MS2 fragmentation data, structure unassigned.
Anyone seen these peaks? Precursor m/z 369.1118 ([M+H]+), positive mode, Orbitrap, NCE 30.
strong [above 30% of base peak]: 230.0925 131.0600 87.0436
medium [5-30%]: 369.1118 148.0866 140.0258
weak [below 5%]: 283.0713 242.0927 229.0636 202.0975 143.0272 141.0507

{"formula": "C19H17ClN4O2", "smiles": "O=C(NCc1nc2ccccc2[nH]1)C1CC(=O)N(c2ccc(Cl)cc2)C1", "name": "N-[(1H-1,3-benzodiazol-2-yl)methyl]-1-(4-chlorophenyl)-5-oxopyrrolidine-3-carboxamide"}
